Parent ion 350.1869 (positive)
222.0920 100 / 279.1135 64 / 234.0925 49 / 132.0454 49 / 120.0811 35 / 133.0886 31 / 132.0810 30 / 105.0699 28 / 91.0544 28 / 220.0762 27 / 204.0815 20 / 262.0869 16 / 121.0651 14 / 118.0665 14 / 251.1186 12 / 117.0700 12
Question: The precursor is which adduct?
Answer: [M+H]+
Question: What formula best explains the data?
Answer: C21H23N3O2
Question: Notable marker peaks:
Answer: 91.0544 = benzyl/tropylium
Question: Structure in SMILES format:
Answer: N#Cc1cccc(OCC(=O)NCc2cccc(CN3CCCC3)c2)c1
Question: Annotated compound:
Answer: 2-(3-cyanophenoxy)-N-({3-[(pyrrolidin-1-yl)methyl]phenyl}methyl)acetamide
Question: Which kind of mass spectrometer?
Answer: Bruker timsTOF Pro 2
Question: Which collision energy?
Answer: 40 eV
Question: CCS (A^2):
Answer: 172.9
